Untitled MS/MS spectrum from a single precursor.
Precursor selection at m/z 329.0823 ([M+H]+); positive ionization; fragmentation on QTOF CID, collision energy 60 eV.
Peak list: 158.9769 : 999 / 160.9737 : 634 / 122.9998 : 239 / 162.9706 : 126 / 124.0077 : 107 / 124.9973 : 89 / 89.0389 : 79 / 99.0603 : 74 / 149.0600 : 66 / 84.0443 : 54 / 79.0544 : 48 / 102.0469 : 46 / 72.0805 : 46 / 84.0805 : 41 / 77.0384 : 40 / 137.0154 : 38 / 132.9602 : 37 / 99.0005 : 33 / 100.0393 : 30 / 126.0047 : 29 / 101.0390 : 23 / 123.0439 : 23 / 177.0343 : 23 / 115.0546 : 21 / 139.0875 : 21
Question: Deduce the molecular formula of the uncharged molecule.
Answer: C15H18Cl2N2O2
Question: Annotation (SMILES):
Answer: CC(C)(CNC(=O)C1CNC(=O)C1)c1c(Cl)cccc1Cl
